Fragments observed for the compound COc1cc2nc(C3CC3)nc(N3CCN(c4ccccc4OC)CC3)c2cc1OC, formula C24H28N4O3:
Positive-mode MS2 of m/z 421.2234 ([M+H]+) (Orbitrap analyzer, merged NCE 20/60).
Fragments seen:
120.0442 [49] = C7H6NO+
133.0520 [40]
146.0599 [162] = C9H8NO+
162.0912 [50] = C10H12NO+
187.0865 [36] = C11H11N2O+
214.0978 [51] = C12H12N3O+
215.0819 [51] = C12H11N2O2+
228.1136 [54] = C13H14N3O+
229.0975 [91] = C13H13N2O2+
230.0930 [99] = C12H12N3O2+
231.1124 [170] = C13H15N2O2+
242.0928 [75] = C13H12N3O2+
243.1007 [52]
244.1086 [100] = C13H14N3O2+
246.1241 [783] = C13H16N3O2+
256.1084 [279] = C14H14N3O2+
257.1163 [41]
258.1240 [842] = C14H16N3O2+
272.1401 [107] = C15H18N3O2+
421.2238 [1000] = C24H29N4O3+
